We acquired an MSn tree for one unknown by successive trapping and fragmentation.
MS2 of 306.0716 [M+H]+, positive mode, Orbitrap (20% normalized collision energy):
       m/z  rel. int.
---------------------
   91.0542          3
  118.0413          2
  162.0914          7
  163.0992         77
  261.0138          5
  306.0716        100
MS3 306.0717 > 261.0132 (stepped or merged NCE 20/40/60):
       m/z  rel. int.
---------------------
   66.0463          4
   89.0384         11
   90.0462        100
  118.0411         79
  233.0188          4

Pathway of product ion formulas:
C16H17ClNOS+ -(C2H7N)-> C14H10ClOS+
formula: C16H16ClNOS
smiles: CCNC(=O)c1ccc(CSc2ccc(Cl)cc2)cc1
